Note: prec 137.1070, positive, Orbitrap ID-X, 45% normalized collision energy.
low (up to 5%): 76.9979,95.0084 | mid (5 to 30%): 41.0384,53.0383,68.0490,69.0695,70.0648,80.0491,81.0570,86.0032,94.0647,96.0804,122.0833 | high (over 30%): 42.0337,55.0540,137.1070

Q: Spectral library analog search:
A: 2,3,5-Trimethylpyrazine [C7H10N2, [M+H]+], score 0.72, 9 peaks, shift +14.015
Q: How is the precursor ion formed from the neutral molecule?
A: [M+H]+
Q: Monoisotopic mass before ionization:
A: 136.1000
Q: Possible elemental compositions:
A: C8H12N2 (-2.4 ppm)
Q: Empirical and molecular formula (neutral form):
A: C8H12N2
Q: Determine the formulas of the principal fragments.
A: 122.0833 C7H10N2+
